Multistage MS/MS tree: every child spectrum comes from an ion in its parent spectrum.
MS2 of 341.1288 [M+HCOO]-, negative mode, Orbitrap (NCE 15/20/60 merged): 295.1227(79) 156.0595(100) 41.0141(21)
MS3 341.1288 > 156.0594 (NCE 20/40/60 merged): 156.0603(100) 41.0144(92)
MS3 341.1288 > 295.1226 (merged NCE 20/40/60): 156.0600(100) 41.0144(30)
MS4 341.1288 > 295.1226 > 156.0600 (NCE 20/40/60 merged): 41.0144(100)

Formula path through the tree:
C14H21N4O4S- -(C8H11NO4)-> C6H10N3S-
C14H21N4O4S- -(CH2O2)-> C13H19N4O2S- -(C7H9NO2)-> C6H10N3S-
FORMULA: C13H20N4O2S
SMILES: C1=CC(NC(=O)Nc2nc(C(C)(C)C)ns2)CC1CO
